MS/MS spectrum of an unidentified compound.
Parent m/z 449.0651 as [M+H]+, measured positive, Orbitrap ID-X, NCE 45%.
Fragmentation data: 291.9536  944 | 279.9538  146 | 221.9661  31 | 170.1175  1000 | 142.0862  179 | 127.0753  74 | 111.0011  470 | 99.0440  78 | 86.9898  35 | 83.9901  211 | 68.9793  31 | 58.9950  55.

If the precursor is [M+H]+, then M = 449.0651 - 1.0073 = 448.0578 Da.
The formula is C19H21BrN4O2S (+2.2 ppm, RDBE 11).
Main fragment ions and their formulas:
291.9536 C11H7BrN3S+, loss of C8H15NO2
279.9538 C10H7BrN3S+, loss of C9H15NO2
170.1175 C9H16NO2+, loss of C10H6BrN3S
142.0862 C7H12NO2+, loss of C12H10BrN3S
127.0753 C7H11O2+, loss of C12H11BrN4S
99.0440 C5H7O2+, loss of C14H15BrN4S
Pretty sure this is CCOC(=O)C1CCCN(Cc2cn3c(-c4ccc(Br)cc4)nnc3s2)C1 - formula checks out as C19H21BrN4O2S.
